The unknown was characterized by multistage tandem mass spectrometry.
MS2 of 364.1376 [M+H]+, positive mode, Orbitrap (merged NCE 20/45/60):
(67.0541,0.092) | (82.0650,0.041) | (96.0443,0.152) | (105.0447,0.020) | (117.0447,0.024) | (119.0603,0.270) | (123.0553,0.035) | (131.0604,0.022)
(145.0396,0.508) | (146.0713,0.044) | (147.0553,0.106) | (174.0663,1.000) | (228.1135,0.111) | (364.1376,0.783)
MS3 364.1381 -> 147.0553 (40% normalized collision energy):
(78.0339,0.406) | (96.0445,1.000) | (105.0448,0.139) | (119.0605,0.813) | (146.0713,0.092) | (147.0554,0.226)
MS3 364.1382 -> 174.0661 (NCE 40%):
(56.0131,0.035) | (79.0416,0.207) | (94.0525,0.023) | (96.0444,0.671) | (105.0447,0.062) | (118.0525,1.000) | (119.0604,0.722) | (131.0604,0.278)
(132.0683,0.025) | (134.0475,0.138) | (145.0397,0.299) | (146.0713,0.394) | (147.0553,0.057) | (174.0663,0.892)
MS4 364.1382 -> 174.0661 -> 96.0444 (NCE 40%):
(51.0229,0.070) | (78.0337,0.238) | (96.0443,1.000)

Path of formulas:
C17H17F3N5O+ -(C9H10F3N3)-> C8H7N2O+
C17H17F3N5O+ -(C8H9F3N2)-> C9H8N3O+ -(C4H2N2)-> C5H6NO+
1. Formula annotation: C17H16F3N5O
2. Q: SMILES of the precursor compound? O=C(c1cnc2ccccn12)N1CCC(n2ccc(C(F)(F)F)n2)CC1
